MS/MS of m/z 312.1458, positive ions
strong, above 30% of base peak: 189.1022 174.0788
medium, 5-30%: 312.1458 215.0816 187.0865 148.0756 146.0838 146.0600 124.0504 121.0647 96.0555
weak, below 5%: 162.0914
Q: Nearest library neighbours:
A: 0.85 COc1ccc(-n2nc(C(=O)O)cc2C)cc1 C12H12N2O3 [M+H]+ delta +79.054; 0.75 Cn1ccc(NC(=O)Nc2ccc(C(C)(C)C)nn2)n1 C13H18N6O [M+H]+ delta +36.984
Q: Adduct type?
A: [M+H]+
Q: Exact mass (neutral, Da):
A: 311.1382
Q: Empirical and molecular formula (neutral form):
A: C16H17N5O2
Q: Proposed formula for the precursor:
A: C16H18N5O2+
Q: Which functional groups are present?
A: amide; methoxy; benzene ring; pyrazole
Q: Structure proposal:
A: n1(C)cc(NC(=O)c2cc(-c3ccc(OC)cc3)nn2C)cn1
Q: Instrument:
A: Orbitrap ID-X
Q: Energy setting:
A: 45% (normalized)
